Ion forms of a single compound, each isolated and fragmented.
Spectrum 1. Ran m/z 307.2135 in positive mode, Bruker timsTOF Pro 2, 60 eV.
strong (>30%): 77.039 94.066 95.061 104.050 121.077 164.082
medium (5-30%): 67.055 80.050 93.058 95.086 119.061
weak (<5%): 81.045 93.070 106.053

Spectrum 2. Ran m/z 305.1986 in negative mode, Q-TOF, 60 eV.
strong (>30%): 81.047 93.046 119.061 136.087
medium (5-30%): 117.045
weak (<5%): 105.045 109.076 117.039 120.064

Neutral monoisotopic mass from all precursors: 306.2062 from 307.2135 as [M+H]+, 306.2059 from 305.1986 as [M-H]-.
Formula	C16H26N4O2
Fragments	from the [M-H]- precursor, 136.087 C7H10N3-; 119.061 C7H7N2-; 117.045 C7H5N2-; 93.046 C5H5N2-; 81.047 C4H5N2-
Smiles	COCC1CCC(NC(=O)NC2CCc3[nH]cnc3C2)CC1
